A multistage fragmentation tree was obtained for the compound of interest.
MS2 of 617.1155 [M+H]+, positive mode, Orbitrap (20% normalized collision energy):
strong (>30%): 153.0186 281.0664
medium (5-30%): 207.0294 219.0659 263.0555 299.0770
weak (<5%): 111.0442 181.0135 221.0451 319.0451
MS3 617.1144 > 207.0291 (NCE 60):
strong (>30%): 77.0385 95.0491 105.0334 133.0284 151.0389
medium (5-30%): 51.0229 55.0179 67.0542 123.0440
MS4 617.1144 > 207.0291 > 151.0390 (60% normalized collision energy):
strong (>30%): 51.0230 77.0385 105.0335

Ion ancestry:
C28H25O16+ -(C18H18O11)-> C10H7O5+ -(C2O2)-> C8H7O3+
Question: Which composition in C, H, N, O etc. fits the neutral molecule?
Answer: C28H24O16
Question: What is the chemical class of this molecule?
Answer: Flavonoid glycosides
Question: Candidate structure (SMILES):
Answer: CC1OC(Oc2c(-c3cc(O)c(O)c(O)c3)oc3cc(O)cc(O)c3c2=O)C(OC(=O)c2cc(O)c(O)c(O)c2)C(O)C1O
Question: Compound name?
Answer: Gallomyricitrin
